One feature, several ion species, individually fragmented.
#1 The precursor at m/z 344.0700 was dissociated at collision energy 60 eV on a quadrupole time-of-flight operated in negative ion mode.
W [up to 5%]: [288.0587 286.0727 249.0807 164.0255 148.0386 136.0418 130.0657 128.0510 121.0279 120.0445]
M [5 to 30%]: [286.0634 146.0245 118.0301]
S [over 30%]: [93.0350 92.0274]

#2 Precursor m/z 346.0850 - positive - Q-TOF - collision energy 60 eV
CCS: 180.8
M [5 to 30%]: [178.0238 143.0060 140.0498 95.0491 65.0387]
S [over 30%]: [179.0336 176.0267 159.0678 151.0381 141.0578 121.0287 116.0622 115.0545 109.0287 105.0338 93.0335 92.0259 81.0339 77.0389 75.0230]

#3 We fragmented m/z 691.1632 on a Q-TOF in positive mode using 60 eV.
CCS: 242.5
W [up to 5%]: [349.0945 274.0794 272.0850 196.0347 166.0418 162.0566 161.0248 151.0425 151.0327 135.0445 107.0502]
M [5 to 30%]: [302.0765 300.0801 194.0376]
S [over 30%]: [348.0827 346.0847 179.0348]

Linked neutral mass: 345.0773 from 344.0700 as [M-H]-; 345.0777 from 346.0850 as [M+H]+; 345.0780 from 691.1632 as [2M+H]+
FORMULA: C18H16ClNO4
FRAGMENTS: from the [M-H]- precursor, 286.0634 C16H13ClNO2-; 146.0245 C8H4NO2-; 121.0279 C7H5O2-; 118.0301 C7H4NO-; 93.0350 C6H5O-
SMILES: c1cc(OCC(=O)O)cc(C(=O)N2CCc3c(Cl)cccc3C2)c1
